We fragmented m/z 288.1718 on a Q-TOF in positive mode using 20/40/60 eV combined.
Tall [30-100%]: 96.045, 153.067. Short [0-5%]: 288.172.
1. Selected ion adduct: [M+H]+
2. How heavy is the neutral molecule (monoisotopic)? 287.1634
3. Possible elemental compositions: C16H21N3O2 (+4.0 ppm), C13H25N3O2S (-7.7 ppm), C9H18FN9O (+9.4 ppm); 16 CHNOPSFCl formulas within 10 ppm
4. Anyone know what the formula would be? C16H21N3O2
5. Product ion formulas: 153.067 C7H9N2O2+
6. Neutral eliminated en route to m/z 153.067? C9H13N
7. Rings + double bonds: 8
8. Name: 5-{[(2,5-dimethylphenyl)(methyl)amino]methyl}-1,3-dimethyl-1,2,3,4-tetrahydropyrimidine-2,4-dione
9. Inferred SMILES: Cc1ccc(C)c(N(C)Cc2cn(C)c(=O)n(C)c2=O)c1
